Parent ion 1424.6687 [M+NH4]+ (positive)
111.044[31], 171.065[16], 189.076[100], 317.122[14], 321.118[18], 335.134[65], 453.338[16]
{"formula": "C66H102O32", "rdbe": "16", "class": "Lipids and lipid-like molecules > Prenol lipids > Terpene glycosides", "smiles": "CC(=O)OC1C(C)OC(OC(=O)C23CCC(C)(C)CC2C2=CCC4C5(C)CCC(OC6OC(C(=O)O)C(O)C(O)C6OC6OC(CO)C(O)C(O)C6O)C(C)(C=O)C5CCC4(C)C2(C)CC3)C(OC2OC(C)C(OC3OCC(O)C(O)C3O)C(O)C2O)C1OC1OC(CO)C(O)C1O", "main_genus": "Gypsophila", "instrument": "Orbitrap ID-X", "collision_energy": "15% (normalized)"}
